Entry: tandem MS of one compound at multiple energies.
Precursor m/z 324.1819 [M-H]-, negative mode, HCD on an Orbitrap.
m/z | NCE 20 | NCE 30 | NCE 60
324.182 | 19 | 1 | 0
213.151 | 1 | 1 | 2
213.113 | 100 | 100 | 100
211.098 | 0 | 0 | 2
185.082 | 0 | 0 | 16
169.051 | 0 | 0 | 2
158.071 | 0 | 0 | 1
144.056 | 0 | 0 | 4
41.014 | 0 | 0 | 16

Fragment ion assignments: 185.082 C10H9N4-, 41.014 CHN2-
Chemical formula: C18H23N5O
Deduced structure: O=C(NC1CCCC1)N1CCCC1c1nc(-c2ccccc2)n[nH]1
